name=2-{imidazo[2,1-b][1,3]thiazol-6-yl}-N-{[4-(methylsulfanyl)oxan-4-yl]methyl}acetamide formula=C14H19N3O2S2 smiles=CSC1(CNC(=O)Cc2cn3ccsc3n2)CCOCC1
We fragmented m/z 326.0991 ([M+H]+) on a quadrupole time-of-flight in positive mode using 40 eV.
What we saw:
248.0855 | 21 "C12H14N3OS+"
182.0392 | 63 "C7H8N3OS+"
165.0124 | 322 "C7H5N2OS+"
164.0277 | 23 "C7H6N3S+"
139.0135 | 56
137.0173 | 1000 "C6H5N2S+"
115.0580 | 87 "C6H11S+"
111.0011 | 35
97.0653 | 373 "C6H9O+"
81.0700 | 21 "C6H9+"
79.0544 | 46 "C6H7+"
69.0699 | 33 "C5H9+"
67.0544 | 52 "C5H7+"
CCS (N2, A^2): 181.0
